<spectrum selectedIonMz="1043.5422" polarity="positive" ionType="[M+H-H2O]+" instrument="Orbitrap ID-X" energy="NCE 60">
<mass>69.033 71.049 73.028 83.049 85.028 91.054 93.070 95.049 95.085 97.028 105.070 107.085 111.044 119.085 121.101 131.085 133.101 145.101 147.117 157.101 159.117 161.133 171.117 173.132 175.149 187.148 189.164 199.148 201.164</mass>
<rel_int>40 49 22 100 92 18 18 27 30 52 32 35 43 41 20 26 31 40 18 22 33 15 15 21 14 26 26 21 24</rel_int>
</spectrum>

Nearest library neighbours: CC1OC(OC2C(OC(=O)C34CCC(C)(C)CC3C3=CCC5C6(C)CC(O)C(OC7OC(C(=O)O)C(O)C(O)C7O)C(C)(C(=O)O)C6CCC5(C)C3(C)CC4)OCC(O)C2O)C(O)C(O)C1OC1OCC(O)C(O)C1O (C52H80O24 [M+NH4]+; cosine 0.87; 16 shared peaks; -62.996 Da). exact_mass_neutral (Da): 1060.5454. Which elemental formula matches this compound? C52H84O22. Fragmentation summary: 111.044 C6H7O2+; 97.028 C5H5O2+; 85.028 C4H5O2+; 83.049 C5H7O+; 71.049 C4H7O+. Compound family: Triterpenoids. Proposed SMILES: CC1OC(OC2C(O)COC(OC3C(C)OC(OC4C(OC(=O)C56CCC(C)(C)CC5C5=CCC7C8(C)CC(O)C(O)C(C)(CO)C8C(O)CC7(C)C5(C)CC6)OCC(O)C4O)C(O)C3O)C2O)C(O)C(O)C1O.
